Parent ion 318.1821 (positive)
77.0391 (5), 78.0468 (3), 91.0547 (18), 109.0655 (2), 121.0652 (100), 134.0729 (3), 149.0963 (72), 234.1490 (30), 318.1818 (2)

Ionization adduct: [M+H]+
Formulas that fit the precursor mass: C17H23N3O3 (+2.8 ppm), C15H25F2N3S (+3.5 ppm), C17H26ClF2N (+8.3 ppm), C22H23NO (-9.9 ppm); 23 CHNOPSFCl formulas within 10 ppm
Provide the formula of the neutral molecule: C17H23N3O3
What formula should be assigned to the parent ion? C17H24N3O3+
Identify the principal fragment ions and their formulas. 234.1490 C14H20NO2+, 149.0963 C10H13O+, 121.0652 C8H9O+
Unsaturation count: 8
Can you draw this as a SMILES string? COc1ccc(C(C)CN2CCOCC2c2nc(C)no2)cc1
Which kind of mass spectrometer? Bruker timsTOF Pro 2
Which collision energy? stepped 20/40/60 eV
CCS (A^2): 176.7
